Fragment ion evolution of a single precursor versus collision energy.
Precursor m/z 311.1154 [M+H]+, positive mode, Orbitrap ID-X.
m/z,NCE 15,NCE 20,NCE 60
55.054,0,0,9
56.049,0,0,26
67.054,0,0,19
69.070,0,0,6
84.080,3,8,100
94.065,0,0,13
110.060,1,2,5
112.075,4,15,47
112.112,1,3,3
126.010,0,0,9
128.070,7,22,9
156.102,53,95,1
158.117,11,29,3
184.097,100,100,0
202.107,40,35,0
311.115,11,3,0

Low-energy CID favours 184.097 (C9H14NO3+), whereas high-energy CID favours 84.080 (C5H10N+).
- Annotate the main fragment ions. 184.097 C9H14NO3+, 158.117 C8H16NO2+, 156.102 C8H14NO2+, 128.070 C6H10NO2+, 112.075 C6H10NO+, 94.065 C6H8N+, 84.080 C5H10N+, 67.054 C5H7+
- What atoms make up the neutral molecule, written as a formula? C15H19ClN2O3
- Structure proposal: CCOC(=O)C1CCN(C(=O)Nc2ccccc2Cl)CC1
